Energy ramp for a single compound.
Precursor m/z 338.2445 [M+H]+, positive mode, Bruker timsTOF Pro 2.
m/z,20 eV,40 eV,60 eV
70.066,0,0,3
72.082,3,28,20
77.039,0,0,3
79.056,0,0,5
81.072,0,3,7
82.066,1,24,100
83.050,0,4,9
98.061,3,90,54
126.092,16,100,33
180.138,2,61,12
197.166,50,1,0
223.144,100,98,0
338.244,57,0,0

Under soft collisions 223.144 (C12H19N2O2+) leads; under hard collisions 82.066 (C5H8N+) leads.
{"fragments": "223.144 C12H19N2O2+, 197.166 C11H21N2O+, 180.138 C11H18NO+, 126.092 C7H12NO+, 98.061 C5H8NO+, 82.066 C5H8N+, 72.082 C4H10N+", "formula": "C18H31N3O3", "smiles": "O=C(CC1CCN(C(=O)NC2CCC(O)CC2)CC1)N1CCCC1", "name": "4-[2-oxo-2-(pyrrolidin-1-yl)ethyl]-N-[(1r,4r)-4-hydroxycyclohexyl]piperidine-1-carboxamide"}
